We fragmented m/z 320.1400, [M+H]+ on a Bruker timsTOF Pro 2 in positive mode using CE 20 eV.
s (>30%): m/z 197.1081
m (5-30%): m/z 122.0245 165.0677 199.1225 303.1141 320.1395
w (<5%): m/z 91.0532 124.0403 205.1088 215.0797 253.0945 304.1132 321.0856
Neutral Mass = 319.1321
Precursor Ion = C19H18N3O2+
Fragments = 199.1225 C13H15N2+, 197.1081 C13H13N2+, 122.0245 C6H4NO2+
Formula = C19H17N3O2
Rdbe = 13
Groups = amide; phenol; benzene ring; pyridine
Smiles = O=C(c1ccc(O)nc1)N1CCn2cccc2C1c1ccccc1
